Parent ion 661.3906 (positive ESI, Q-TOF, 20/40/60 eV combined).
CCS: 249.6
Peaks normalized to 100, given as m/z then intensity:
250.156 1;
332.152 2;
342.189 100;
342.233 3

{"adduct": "[2M+Na]+", "formula": "C16H25N5O2", "fragments": "342.189 C16H25N5NaO2+", "groups": "amide; tertiary amine; piperidine; pyrazole", "smiles": "CC(=O)Nc1c[nH]nc1C1CCCN(CC(=O)N(C)C2CC2)C1"}
